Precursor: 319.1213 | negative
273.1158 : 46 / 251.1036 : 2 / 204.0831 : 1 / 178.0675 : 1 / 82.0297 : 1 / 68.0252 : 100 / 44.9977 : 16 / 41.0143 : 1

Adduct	[M+HCOO]-
Formula	C14H15FN4O
Neutral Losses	CH2O2 (formic acid from the adduct) to 273.1158
Smiles	Cc1cc(C(=O)NC2CC(n3cncn3)C2)ccc1F
Instrument	Orbitrap ID-X, MSn scans merged into one pseudo-MS2
Collision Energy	NCE 15/20/40/60 merged
